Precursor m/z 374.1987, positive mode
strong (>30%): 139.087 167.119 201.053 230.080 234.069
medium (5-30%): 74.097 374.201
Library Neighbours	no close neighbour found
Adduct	[M+H]+
Formula	C19H24FN5O2
Instrument	Orbitrap ID-X
Collision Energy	30% (normalized)
